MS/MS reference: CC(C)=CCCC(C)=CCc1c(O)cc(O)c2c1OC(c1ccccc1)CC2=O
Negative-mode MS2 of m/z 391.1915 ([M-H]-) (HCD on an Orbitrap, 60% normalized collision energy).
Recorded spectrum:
strong (>30%): 68.9979 110.0008 163.0036 176.0111 189.0551 190.0633 203.0345 267.0651
medium (5-30%): 65.0031 95.0136 98.0005 136.0164 139.0031 173.0604 175.0034 175.0397 177.1282 201.1277 217.0500 279.0647
